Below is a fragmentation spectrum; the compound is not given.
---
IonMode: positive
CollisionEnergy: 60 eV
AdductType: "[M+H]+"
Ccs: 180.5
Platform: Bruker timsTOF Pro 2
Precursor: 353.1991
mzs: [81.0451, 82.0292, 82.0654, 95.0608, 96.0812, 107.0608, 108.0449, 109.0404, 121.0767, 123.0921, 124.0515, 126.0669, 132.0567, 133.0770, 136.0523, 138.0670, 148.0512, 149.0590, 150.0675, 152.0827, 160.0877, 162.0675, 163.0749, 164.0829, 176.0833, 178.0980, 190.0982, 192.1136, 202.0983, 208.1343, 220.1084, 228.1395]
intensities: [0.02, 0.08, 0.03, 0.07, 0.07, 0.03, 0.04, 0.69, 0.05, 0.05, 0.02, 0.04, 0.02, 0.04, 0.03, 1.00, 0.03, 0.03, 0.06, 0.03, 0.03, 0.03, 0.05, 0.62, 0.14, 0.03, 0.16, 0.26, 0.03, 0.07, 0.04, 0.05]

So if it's [M+H]+, the molecule itself is 353.1991 - 1.0073 = 352.1918 Da.
formula_candidates=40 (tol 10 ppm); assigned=C17H25FN4O3; error=+2.1 ppm; rdbe=7
Main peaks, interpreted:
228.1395 C12H19FNO2+, loss of C5H7N3O
192.1136 C10H14N3O+, loss of C7H12FNO2
163.0749 C10H11O2+, loss of C7H15FN4O
123.0921 C7H11N2+, loss of C10H15FN2O3
96.0812 C6H10N+, loss of C11H16FN3O3
95.0608 C5H7N2+, loss of C12H19FN2O3
82.0292 C4H4NO+, loss of C13H22FN3O2
Substructures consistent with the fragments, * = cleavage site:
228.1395 *CCC(CC*)C(=O)N1CCCC(F)(CO)C1
192.1136 *C1CCN(c2nccc(OC)n2)CC1
Compound: COc1ccnc(N2CCC(C(=O)N3CCCC(F)(CO)C3)CC2)n1; Formula: C17H25FN4O3
